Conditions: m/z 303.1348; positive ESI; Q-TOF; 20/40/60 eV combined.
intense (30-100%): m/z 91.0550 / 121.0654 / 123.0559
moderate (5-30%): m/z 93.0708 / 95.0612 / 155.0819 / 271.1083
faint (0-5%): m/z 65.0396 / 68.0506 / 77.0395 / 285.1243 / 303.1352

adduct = [M+H]+
formula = C16H18N2O4
smiles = COC(=O)c1[nH]c(C)cc1NC(=O)Cc1ccccc1OC
